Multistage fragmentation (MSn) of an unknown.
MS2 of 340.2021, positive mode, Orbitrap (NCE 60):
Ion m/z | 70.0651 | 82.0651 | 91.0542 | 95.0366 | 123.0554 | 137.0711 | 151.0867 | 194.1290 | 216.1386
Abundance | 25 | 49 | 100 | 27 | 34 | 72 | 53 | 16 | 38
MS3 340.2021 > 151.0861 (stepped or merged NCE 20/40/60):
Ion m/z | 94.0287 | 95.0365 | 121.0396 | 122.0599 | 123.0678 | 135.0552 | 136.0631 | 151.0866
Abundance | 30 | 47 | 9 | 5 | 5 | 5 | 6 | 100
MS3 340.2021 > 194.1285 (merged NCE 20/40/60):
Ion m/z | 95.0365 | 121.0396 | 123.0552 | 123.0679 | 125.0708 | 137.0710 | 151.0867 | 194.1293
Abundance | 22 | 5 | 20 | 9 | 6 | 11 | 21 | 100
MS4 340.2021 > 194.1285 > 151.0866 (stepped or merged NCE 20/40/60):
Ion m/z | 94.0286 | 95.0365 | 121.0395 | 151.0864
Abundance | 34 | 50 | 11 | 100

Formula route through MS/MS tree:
C20H26N3O2+ -(C12H15NO)-> C8H11N2O+
C20H26N3O2+ -(C10H10O)-> C10H16N3O+ -(C2H5N)-> C8H11N2O+
Adduct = [M+H]+
Formula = C20H25N3O2
Smiles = COc1cnccc1N1CCN(C(=O)C(C)Cc2ccccc2)CC1
